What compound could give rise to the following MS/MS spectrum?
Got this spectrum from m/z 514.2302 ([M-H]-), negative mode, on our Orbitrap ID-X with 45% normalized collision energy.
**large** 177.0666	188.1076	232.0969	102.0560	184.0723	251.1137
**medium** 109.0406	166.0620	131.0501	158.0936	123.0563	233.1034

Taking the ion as [M-H]-, the neutral mass is 514.2302 + 1.0073 = 515.2375 Da.
How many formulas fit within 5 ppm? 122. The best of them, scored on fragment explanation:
C20H34ClN9O5 +0.6 ppm, 100%
C19H34N9O6P +1.0 ppm, 100%
C25H33N5O7 -1.0 ppm, 100%
C21H29F4N9O2 -1.1 ppm, 100%
Fragment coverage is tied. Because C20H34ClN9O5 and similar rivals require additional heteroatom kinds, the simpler C25H33N5O7 is chosen (-1.0 ppm; RDBE 12).
Subformula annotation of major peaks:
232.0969 C13H14NO3-, loss of C12H18N4O4
188.1076 C12H14NO-, loss of C13H18N4O6
184.0723 C7H10N3O3-, loss of C18H22N2O4
177.0666 C9H9N2O2-, loss of C16H23N3O5
166.0620 C7H8N3O2-, loss of C18H24N2O5
158.0936 C6H12N3O2-, loss of C19H20N2O5
131.0501 C9H7O-, loss of C16H25N5O6
109.0406 C5H5N2O-, loss of C20H27N3O6
102.0560 C4H8NO2-, loss of C21H24N4O5
These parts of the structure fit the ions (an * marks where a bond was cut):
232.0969 *C(CC(=O)NC(CC)C(=O)O)c1ccccc1
188.1076 *C(CC)NC(=O)CC(*)c1ccccc1
184.0723 *NC(=O)C(CO)NC(=O)C(CC)N*
177.0666 *C(=O)C(CC)NC(=O)c1ccc[nH]1
Hit: Asterinin D, C25H33N5O7, CCC(NC(=O)CC(NC(=O)C(CO)NC(=O)C(CC)NC(=O)c1ccc[nH]1)c1ccccc1)C(=O)O
Compound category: Hybrid peptides
From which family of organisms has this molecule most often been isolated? Asteraceae
